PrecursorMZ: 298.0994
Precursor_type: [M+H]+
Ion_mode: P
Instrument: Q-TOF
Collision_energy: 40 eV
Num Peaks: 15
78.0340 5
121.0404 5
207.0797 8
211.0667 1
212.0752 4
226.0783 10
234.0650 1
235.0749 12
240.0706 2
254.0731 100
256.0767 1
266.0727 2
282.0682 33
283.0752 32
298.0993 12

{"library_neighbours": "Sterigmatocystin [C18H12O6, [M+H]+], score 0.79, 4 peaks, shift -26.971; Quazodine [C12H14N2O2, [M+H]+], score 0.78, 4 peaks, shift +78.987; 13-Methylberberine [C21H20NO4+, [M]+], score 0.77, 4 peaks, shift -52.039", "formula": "C16H12FN3O2", "groups": "methoxy; benzene ring; pyridine; pyrimidine; aryl fluoride", "smiles": "COc1cc(C=Cc2nc3cnccc3c(=O)[nH]2)ccc1F"}
